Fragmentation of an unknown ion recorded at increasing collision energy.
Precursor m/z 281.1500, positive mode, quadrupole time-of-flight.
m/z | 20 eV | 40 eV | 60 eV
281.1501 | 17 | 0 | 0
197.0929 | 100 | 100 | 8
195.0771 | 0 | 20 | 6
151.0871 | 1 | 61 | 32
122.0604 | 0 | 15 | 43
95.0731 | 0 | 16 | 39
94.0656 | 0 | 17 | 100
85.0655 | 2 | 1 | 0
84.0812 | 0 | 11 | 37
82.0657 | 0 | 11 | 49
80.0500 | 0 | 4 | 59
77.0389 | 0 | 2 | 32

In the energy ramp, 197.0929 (C9H13N2O3+) starts as the base peak and 94.0656 (C6H8N+) ends as it.
adduct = [M+H]+
fragments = 197.0929 C9H13N2O3+, 195.0771 C9H11N2O3+, 151.0871 C8H11N2O+, 122.0604 C7H8NO+, 95.0731 C6H9N+, 94.0656 C6H8N+, 84.0812 C5H10N+, 82.0657 C5H8N+
formula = C14H20N2O4
smiles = CCCCC(=O)N1CCC(c2cc(C(=O)O)on2)CC1
